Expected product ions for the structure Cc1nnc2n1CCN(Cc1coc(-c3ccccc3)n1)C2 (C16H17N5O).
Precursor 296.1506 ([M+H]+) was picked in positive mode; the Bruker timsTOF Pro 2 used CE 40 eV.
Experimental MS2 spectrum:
77.0387 4
103.0546 100
110.0592 3
110.0716 6
111.0791 4
123.0672 9
130.0655 20
137.0825 19
138.0904 42
158.0602 7
CCS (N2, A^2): 163.2
